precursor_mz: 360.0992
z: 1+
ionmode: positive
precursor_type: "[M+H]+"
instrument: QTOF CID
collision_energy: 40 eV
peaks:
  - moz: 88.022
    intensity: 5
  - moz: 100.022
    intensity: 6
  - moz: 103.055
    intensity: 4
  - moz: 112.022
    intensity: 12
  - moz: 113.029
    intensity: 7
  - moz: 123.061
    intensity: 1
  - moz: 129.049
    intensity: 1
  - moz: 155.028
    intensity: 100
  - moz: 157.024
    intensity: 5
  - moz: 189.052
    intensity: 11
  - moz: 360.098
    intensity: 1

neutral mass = 359.0915
precursor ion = C15H17F3N3O2S+
fragments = 189.052 C9H8F3O+, 155.028 C6H7N2OS+, 112.022 C5H6NS+
formula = C15H16F3N3O2S
rdbe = 8
groups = urea; benzene ring; thiazole; trifluoromethyl
smiles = c1cc(C(C)NC(=O)NCc2cnc(C)s2)ccc1OC(F)(F)F
